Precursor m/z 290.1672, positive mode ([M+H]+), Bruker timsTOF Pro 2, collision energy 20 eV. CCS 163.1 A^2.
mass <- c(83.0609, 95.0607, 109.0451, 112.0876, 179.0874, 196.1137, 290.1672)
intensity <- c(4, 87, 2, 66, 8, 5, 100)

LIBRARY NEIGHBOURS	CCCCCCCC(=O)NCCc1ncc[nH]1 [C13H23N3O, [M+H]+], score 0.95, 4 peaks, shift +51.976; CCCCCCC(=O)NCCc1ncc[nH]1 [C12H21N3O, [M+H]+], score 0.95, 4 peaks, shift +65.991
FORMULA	C16H20FN3O
GROUPS	amide; benzene ring; imidazole; aryl fluoride
SMILES	Cc1c[nH]c(CNC(=O)CC(C)Cc2cccc(F)c2)n1
